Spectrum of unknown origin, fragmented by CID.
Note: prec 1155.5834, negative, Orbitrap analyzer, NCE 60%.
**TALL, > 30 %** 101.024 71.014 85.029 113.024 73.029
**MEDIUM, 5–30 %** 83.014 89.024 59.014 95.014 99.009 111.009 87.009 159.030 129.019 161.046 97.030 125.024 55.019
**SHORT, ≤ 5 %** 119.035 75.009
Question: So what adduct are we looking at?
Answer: [M+HCOO]-
Question: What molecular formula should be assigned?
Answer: C53H90O24
Question: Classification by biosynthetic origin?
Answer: Terpenoids > Triterpenoids
Question: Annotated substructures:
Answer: alcohol, glycoside
Question: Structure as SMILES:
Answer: C1(OCC2(C)C(OC3OC(CO)C(O)C(O)C3OC3OCC(O)C(O)C3O)CCC3(C)C2CCC2(C)C3CCC3C(O)C4(CCC(C(C)COC5OC(CO)C(O)C(O)C5O)OC4)CCC32C)OC(CO)C(O)C(O)C1O
Question: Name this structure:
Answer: Hosenkoside M
